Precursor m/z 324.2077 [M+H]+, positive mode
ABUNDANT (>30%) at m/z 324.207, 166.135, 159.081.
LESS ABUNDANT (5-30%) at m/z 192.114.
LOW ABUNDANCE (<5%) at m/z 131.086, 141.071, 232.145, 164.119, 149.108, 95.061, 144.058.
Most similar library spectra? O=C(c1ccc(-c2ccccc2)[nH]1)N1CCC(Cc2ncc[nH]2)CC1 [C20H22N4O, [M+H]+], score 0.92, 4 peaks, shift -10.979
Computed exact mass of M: 323.1998
So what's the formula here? C20H25N3O
Assign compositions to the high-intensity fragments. 192.114 C10H14N3O+, 166.135 C9H16N3+, 159.081 C11H11O+
Identify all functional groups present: amide; benzene ring; pyrrolidine; pyrazole
Tentative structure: Cc1ccccc1C1CC1C(=O)N1CCC(Cc2cnn(C)c2)C1
Which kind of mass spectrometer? Bruker timsTOF Pro 2
Energy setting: 20 eV
Collision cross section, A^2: 178.1
